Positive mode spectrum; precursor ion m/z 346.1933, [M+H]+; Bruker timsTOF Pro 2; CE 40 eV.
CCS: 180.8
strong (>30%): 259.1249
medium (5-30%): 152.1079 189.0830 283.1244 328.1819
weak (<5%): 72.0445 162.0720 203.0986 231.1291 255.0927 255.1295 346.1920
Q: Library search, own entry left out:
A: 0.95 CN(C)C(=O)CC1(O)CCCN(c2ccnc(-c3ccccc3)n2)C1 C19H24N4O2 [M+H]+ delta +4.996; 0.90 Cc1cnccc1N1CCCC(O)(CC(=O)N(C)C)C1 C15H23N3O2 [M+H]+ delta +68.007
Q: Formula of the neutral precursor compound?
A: C19H24FN3O2
Q: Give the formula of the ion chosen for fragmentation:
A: C19H25FN3O2+
Q: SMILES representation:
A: Cc1cc(N2CCCC(O)(CC(=O)N(C)C)C2)c2cc(F)ccc2n1
